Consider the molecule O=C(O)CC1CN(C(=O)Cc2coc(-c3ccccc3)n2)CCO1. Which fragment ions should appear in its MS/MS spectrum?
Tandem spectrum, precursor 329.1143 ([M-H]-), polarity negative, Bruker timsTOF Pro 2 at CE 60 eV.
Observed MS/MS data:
m/e,Intensity
77.039,0.08
98.063,0.13
117.033,0.06
119.051,0.06
120.046,0.14
129.033,0.04
156.046,1.00
185.067,0.04
